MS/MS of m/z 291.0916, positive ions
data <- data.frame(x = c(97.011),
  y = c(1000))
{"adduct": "[M+H]+", "candidate_formulas": "C13H14N4O2S (+2.0 ppm), C8H20FN2O4PS (-7.7 ppm), C6H14F3N6O2P (-8.5 ppm), C16H16FO2P (-9.9 ppm); 48 CHNOPSFCl formulas within 10 ppm", "formula": "C13H14N4O2S", "precursor_ion": "C13H15N4O2S+", "fragments": "97.011 C5H5S+", "groups": "nitrile, thiophene, pyrimidine", "smiles": "O=c1c(C#N)c(N(C)Cc2ccsc2)n(C)c(=O)n1C", "instrument": "Bruker timsTOF Pro 2", "collision_energy": "40 eV", "ccs": "161.6"}
